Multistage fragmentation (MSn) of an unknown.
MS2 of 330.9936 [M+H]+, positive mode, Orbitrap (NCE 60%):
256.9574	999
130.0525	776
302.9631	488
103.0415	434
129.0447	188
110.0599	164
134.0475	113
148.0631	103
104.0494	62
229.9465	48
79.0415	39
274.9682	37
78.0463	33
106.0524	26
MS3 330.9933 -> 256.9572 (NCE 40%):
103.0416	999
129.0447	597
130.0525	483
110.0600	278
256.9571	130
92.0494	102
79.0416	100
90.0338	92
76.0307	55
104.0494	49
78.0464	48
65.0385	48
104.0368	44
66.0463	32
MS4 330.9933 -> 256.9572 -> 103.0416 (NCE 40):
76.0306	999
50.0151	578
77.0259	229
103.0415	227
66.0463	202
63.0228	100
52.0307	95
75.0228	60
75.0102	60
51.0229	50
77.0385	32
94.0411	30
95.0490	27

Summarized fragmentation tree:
C11H12IN2O2+ -(C3H6O2)-> C8H6IN2+
formula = C11H11IN2O2
smiles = CCOC(=O)c1nc2cc(C)ccn2c1I
